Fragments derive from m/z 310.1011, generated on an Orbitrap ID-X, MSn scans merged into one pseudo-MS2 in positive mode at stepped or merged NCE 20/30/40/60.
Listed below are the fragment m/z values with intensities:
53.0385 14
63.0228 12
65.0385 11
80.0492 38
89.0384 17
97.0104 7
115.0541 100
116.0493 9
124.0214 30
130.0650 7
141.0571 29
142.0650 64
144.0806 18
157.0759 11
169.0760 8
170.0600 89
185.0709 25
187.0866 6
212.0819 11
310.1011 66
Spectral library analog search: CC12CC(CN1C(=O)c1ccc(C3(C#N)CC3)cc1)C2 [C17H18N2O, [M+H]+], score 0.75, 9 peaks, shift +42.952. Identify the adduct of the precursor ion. [M+H]+. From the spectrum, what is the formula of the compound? C17H15N3OS. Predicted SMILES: Cc1ccsc1C=NNC(=O)c1ccc(-n2cccc2)cc1.
